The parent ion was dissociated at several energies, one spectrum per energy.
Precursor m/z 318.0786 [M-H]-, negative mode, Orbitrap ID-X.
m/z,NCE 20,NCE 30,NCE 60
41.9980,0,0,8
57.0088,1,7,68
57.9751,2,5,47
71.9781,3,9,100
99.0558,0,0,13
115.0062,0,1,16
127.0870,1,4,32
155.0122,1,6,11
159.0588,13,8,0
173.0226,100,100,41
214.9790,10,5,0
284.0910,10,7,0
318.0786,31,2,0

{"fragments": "214.9790 C6H4ClN4OS-, 115.0062 C4H4ClN2-, 71.9781 CN2S-, 57.9751 CNS-, 57.0088 CHN2O-", "formula": "C11H18ClN5O2S", "smiles": "S=C(NCCCOCC)NNC(=O)c1nn(C)cc1Cl", "name": "2-[(4-chloro-1-methyl-1H-pyrazol-3-yl)carbonyl]-N-(3-ethoxypropyl)hydrazinecarbothioamide"}
